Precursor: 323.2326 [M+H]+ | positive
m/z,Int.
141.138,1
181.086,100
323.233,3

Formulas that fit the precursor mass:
C18H30N2O3 (-1.0 ppm), C12H31N6O2P (+2.2 ppm), C18H33ClF2 (+4.5 ppm); 8 CHNOPSFCl formulas within 5 ppm
Q: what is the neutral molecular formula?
C18H30N2O3
Exercise: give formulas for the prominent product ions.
181.086 C10H13O3+
Determine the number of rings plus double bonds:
5
Structure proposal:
CCC(C)N1CCN(Cc2cc(OC)c(OC)c(OC)c2)CC1
Instrument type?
Orbitrap ID-X
CE:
NCE 20
